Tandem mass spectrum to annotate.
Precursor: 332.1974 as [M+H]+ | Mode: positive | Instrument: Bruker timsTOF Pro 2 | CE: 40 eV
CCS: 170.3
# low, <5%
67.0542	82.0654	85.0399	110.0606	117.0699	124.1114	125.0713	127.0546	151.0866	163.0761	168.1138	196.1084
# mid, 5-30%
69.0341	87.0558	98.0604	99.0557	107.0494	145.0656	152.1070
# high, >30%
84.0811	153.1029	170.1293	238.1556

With [M+H]+ as the ion type, we get M = 332.1974 - 1.0073 = 331.1901.
The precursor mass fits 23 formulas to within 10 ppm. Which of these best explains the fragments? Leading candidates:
C11H25N9OS -0.5 ppm, 98%
C18H25N3O3 +1.6 ppm, 100%
C12H26N7O2P +4.7 ppm, 98%
C11H22FN9O2 +6.3 ppm, 98%
C14H21N9O +9.7 ppm, 99%
The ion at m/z 163.0761 discriminates the candidates: C18H25N3O3 gives C10H11O2+, while C14H21N9O offers no subformula.
Result: C18H25N3O3 explains the most MS/MS signal at +1.6 ppm, RDBE 8.
Which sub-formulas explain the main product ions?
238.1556 C12H20N3O2+, loss of C6H6O
170.1293 C8H16N3O+, loss of C10H10O2
153.1029 C8H13N2O+, loss of C10H13NO2
152.1070 C9H14NO+, loss of C9H12N2O2
99.0557 C4H7N2O+, loss of C14H19NO2
87.0558 C3H7N2O+, loss of C15H19NO2
84.0811 C5H10N+, loss of C13H16N2O3; tetrahydropyridinium (piperidine type)
Each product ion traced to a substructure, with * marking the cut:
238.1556 *CCCC(=O)N1CCCC(N2CCNC2=O)C1
170.1293 *N1CCCC(N2CCNC2=O)C1
153.1029 *CCCC(C*)N1CCNC1=O
152.1070 *CCCC(=O)N1CCCC(*)C1
The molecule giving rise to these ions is O=C(CCCOc1ccccc1)N1CCCC(N2CCNC2=O)C1 (C18H25N3O3).
